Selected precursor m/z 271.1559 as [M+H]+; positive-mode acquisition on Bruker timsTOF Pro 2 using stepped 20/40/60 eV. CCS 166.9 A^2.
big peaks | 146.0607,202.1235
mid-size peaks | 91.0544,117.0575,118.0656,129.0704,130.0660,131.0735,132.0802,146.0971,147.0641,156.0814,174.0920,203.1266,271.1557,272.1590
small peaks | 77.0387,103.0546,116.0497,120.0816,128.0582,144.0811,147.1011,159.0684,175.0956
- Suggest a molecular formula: C15H18N4O
- SMILES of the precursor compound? Cc1cccc2c1N(C(=O)CCn1cncn1)CCC2
